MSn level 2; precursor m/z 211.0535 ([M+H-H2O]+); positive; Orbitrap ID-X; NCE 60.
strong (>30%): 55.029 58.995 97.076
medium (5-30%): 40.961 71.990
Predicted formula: C9H12N2O3S. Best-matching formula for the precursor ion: C9H11N2O2S+. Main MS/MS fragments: 97.076 C5H9N2+, 71.990 C2H2NS+, 58.995 C2H3S+, 55.029 C2H3N2+. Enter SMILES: O=C(O)CC1SC(N2CCCC2)=NC1=O.
